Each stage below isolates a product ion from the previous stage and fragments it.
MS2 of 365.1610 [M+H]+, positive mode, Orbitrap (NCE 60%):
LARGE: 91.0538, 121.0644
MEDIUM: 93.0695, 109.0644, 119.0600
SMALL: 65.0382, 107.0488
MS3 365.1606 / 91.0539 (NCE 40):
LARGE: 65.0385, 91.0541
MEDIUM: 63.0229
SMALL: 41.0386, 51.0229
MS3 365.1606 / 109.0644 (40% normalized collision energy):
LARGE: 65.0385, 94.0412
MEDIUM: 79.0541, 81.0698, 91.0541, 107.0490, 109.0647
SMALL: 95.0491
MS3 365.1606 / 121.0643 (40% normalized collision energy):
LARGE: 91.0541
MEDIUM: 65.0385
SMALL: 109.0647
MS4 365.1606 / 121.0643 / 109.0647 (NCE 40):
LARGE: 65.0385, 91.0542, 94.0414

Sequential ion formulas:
C20H21N4O3+, minus C13H14N4O3 gives C7H7+
C20H21N4O3+, minus C13H12N4O2 gives C7H9O+
C20H21N4O3+, minus C12H12N4O2 gives C8H9O+, minus C gives C7H9O+
Formula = C20H20N4O3
Smiles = n1(Cc2ccccc2OC)cnc2cc(C(=O)N3CCNC(=O)C3)ccc21
